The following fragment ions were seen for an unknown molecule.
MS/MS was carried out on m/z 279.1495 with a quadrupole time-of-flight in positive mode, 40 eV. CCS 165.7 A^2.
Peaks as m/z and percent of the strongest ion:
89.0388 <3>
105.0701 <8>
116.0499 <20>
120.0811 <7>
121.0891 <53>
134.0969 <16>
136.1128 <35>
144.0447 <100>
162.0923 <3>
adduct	[M+H]+
formula	C18H18N2O
smiles	Cc1cc(C)cc(N(C)C(=O)c2c[nH]c3ccccc23)c1
